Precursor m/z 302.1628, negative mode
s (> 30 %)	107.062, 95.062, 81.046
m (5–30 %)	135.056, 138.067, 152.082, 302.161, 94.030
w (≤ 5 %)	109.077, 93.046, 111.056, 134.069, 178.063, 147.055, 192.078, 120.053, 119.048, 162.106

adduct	[M-H]-
formula	C15H21N5O2
fragments	138.067 C6H8N3O-, 135.056 C7H7N2O-, 107.062 C6H7N2-, 95.062 C5H7N2-, 81.046 C4H5N2-
rdbe	8
smiles	Cc1cc(C)n(CC(=O)NC2CCOC2c2ccnn2C)n1
instrument	Bruker timsTOF Pro 2
collision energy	40 eV
ccs	173.9
